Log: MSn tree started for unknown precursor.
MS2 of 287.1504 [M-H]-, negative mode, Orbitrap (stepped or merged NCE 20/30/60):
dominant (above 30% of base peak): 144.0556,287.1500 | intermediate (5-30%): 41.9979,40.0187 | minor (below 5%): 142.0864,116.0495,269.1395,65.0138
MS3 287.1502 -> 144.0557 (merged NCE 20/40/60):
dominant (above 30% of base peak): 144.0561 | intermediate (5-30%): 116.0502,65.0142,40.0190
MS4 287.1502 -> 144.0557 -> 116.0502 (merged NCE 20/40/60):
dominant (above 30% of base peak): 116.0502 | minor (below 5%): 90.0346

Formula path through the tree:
C15H19N4O2- -(C7H13NO2)-> C8H6N3- -(N2)-> C8H6N-
FORMULA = C15H20N4O2
SMILES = C(CO)(NC(=O)c1cc(-c2ccccn2)n[nH]1)C(C)CC
